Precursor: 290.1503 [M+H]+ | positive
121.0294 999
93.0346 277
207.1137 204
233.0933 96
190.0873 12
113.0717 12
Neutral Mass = 289.1426
Candidate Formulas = C15H19N3O3 (+1.3 ppm), C13H24NO4P (-4.4 ppm), C10H19F4N3O2 (+5.8 ppm), C13H18F3N3O (+9.8 ppm); 19 CHNOPSFCl formulas within 10 ppm
Formula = C15H19N3O3
Fragments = 233.0933 C12H13N2O3+; 207.1137 C11H15N2O2+; 121.0294 C7H5O2+; 93.0346 C6H5O+
Smiles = O=C(NC1CC1)N1CCN(C(=O)c2cccc(O)c2)CC1
Instrument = Bruker timsTOF Pro 2
Collision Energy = 20/40/60 eV combined
Ccs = 169.8
